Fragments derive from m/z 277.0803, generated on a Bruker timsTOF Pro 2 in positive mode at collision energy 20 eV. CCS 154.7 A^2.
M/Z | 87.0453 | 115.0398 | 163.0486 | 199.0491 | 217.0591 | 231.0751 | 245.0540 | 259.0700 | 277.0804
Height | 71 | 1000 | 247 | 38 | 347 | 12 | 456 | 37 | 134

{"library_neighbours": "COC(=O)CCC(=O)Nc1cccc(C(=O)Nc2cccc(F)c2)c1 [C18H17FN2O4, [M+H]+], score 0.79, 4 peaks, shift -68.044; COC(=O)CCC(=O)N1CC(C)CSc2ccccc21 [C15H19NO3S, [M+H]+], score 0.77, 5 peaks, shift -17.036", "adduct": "[M+H]+", "formula": "C11H11F3N2O3", "fragments": "245.0540 C10H8F3N2O2+; 217.0591 C9H8F3N2O+; 163.0486 C6H6F3N2+; 115.0398 C5H7O3+; 87.0453 C4H7O2+", "name": "methyl 3-{[4-(trifluoromethyl)pyridin-2-yl]carbamoyl}propanoate", "smiles": "COC(=O)CCC(=O)Nc1cc(C(F)(F)F)ccn1"}
